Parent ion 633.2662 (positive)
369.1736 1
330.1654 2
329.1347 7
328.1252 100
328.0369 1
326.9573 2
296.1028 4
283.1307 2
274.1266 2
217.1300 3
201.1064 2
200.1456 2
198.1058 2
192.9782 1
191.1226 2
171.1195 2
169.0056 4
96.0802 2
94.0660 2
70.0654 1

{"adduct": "[2M+Na]+", "formula": "C15H19N3O4", "smiles": "C(COC)n1ccc2cc(NC(=O)CNC(=O)OC)ccc21", "instrument": "Bruker timsTOF Pro 2", "collision_energy": "60 eV", "ccs": "245.0"}
